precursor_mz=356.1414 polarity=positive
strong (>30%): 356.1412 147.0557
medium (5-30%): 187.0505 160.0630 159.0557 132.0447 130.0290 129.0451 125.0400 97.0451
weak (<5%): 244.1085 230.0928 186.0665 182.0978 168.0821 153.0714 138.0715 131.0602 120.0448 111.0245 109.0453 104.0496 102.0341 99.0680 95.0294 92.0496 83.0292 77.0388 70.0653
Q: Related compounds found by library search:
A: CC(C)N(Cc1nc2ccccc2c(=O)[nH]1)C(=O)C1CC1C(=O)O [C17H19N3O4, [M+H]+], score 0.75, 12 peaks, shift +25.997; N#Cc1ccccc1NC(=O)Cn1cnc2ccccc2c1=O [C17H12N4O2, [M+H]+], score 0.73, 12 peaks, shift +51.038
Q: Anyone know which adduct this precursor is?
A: [M+H]+
Q: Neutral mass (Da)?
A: 355.1332
Q: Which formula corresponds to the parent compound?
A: C19H18FN3O3
Q: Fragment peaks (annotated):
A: 187.0505 C10H7N2O2+; 160.0630 C9H8N2O+; 159.0557 C9H7N2O+; 147.0557 C8H7N2O+; 132.0447 C8H6NO+
Q: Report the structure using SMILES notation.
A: CC(COc1ccccc1F)NC(=O)Cn1cnc2ccccc2c1=O
Q: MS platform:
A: Bruker timsTOF Pro 2
Q: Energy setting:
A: stepped 20/40/60 eV
Q: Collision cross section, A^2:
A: 183.6
